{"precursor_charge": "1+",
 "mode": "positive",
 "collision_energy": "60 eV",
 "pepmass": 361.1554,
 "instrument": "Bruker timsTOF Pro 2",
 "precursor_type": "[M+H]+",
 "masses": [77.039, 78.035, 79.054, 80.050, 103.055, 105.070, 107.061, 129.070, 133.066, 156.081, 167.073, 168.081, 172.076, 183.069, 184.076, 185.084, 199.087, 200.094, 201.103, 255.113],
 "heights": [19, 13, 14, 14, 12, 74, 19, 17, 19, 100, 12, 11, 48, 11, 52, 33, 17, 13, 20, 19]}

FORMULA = C22H20N2O3
RDBE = 14
GROUPS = amide, benzene ring, pyridine
SMILES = n1ccc(CNC(=O)C2COc3ccccc3C2)cc1Oc1ccccc1
